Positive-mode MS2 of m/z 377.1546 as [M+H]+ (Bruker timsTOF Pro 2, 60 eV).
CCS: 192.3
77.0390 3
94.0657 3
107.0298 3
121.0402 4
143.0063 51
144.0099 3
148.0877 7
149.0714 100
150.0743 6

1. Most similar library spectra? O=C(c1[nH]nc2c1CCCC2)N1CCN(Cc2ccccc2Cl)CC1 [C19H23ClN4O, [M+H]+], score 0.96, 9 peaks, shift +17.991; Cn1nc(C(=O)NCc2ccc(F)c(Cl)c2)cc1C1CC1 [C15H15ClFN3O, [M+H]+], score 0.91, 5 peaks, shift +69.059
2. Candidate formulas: C16H25FN2O5S (+1.3 ppm), C19H22ClFN4O (+1.9 ppm), C19H24N2O4S (+4.4 ppm), C12H19ClF2N10 (+6.0 ppm), C12H27ClFN4O4P (+8.2 ppm); 109 CHNOPSFCl formulas within 10 ppm
3. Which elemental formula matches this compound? C19H22ClFN4O
4. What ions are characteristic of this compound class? 77.0390 = phenyl
5. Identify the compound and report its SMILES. O=C(c1[nH]nc2c1CCCC2)N1CCN(Cc2c(F)cccc2Cl)CC1
